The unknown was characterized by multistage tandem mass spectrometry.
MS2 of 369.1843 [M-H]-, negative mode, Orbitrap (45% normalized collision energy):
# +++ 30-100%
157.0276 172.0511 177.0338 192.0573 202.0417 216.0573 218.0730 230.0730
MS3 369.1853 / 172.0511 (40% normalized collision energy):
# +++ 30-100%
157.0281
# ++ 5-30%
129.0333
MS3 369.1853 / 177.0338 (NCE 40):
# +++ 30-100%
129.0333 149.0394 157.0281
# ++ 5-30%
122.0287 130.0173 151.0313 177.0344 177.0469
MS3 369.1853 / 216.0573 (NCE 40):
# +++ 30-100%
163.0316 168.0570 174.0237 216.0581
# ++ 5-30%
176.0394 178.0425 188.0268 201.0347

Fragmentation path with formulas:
C19H22FN6O-, minus C10H16FN3 gives C9H6N3O-
- What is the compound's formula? C19H23FN6O
- Connectivity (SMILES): COc1ccc2c(NC3CCCN(c4cc(C)nn4C)C3)ncnc2c1F
